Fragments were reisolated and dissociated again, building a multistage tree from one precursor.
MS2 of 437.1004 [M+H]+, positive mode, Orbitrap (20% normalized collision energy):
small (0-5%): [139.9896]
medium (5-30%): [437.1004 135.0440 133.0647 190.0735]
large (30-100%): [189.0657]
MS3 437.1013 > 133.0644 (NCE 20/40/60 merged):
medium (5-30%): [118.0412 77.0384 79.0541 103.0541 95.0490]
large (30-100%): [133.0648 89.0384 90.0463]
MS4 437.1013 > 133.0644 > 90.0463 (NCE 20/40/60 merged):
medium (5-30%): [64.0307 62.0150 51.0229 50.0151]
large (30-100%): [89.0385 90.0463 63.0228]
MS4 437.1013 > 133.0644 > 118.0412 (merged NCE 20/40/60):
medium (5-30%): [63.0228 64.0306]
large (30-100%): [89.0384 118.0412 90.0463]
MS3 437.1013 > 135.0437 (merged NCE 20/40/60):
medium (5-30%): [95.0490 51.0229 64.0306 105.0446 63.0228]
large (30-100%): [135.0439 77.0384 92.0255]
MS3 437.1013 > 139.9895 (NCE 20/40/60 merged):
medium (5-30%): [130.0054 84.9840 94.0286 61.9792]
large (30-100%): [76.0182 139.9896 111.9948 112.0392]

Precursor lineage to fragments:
C22H18ClN4O4+ -(C14H11ClN4O2)-> C8H7O2+
C22H18ClN4O4+ -(C16H15N3O3)-> C6H3ClNO+
FORMULA	C22H17ClN4O4
SMILES	c1(OC)ccc(-c2nnc(COc3ccc(NC(=O)c4cccnc4Cl)cc3)o2)cc1
NAME	2-CHLORO-N-(4-{[5-(4-METHOXYPHENYL)-1,3,4-OXADIAZOL-2-YL]METHOXY}PHENYL)PYRIDINE-3-CARBOXAMIDE
